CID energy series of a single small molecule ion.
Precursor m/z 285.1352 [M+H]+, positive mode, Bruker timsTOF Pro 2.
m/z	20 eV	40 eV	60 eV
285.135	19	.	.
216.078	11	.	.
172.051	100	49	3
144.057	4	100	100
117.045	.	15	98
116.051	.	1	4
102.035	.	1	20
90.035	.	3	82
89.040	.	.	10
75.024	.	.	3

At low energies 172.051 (C9H6N3O+) dominates the spectrum; 144.057 (C8H6N3+) does so at high energies.
Peak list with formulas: 216.078 C11H10N3O2+, 172.051 C9H6N3O+, 144.057 C8H6N3+, 102.035 C7H4N+, 90.035 C6H4N+. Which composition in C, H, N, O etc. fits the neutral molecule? C15H16N4O2. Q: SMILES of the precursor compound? C12(CC1)COCCN2C(=O)c1cccc(-c2ncn[nH]2)c1.
